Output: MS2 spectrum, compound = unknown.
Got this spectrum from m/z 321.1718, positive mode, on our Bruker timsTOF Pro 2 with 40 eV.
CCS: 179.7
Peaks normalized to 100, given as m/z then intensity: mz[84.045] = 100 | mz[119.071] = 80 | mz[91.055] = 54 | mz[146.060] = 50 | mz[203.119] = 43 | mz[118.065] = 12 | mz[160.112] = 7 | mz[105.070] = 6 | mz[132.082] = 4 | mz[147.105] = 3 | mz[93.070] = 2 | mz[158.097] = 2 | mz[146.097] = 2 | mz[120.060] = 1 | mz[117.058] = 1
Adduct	[M+H]+
Neutral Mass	320.1637
Formula	C19H20N4O
Rdbe	12
Groups	urea; benzene ring; imidazole
Smiles	O=C(NCc1ccc(Cn2cnc3ccccc32)cc1)N1CCC1
Name	N-({4-[(1H-1,3-benzodiazol-1-yl)methyl]phenyl}methyl)azetidine-1-carboxamide
